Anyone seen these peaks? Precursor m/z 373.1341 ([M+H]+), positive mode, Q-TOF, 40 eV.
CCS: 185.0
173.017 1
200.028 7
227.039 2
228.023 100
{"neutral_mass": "372.1256", "formula": "C18H20N4O3S", "precursor_ion": "C18H21N4O3S+", "smiles": "CCC(CC)(NC(=O)c1cnn2c(-c3cccs3)ccnc12)C(=O)OC"}
